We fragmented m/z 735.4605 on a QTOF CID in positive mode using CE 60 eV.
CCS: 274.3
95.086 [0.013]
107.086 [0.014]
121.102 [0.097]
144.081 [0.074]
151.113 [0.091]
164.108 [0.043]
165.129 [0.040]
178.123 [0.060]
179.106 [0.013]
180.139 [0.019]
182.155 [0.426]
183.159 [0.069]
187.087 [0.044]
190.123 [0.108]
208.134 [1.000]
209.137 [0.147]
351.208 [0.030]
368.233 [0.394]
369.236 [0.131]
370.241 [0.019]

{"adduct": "[2M+H]+", "formula": "C22H29N3O2", "smiles": "O=C(NCCc1cccc2[nH]ccc12)N1CC2(CCOCC2)C2CCCC21"}
